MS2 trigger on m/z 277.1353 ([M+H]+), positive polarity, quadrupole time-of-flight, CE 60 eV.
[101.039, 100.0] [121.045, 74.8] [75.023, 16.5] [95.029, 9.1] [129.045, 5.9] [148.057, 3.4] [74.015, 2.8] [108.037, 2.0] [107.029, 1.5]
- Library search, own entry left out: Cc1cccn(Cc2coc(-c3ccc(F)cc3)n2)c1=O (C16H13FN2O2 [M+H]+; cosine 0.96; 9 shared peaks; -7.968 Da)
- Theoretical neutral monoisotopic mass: 276.1274
- Formulas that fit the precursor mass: C10H20F4N2S (-1.1 ppm), C6H19F2N6O2P (+1.8 ppm), C15H17FN2O2 (+2.2 ppm), C13H22FO3P (-3.8 ppm), C10H18ClFN6 (+5.3 ppm); 19 CHNOPSFCl formulas within 10 ppm
- Deduce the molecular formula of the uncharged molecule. C15H17FN2O2
- Which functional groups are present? tertiary amine, benzene ring, morpholine, aryl fluoride
- Compound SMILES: CC1COCCN1Cc1coc(-c2ccc(F)cc2)n1
